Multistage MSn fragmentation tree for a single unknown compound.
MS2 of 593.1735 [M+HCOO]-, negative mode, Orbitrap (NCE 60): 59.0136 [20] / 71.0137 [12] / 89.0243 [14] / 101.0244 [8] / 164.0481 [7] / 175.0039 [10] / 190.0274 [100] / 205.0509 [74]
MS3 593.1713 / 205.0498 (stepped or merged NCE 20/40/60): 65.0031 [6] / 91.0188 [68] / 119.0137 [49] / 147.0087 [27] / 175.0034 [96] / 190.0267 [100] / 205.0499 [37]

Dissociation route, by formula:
C24H33O17-, minus C13H24O13 gives C11H9O4-
formula: C23H32O15
name: Sibiricose A6
smiles: COc1cc(C=CC(=O)OC2C(O)C(CO)OC2(CO)OC2OC(CO)C(O)C(O)C2O)cc(OC)c1O
main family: Polygalaceae
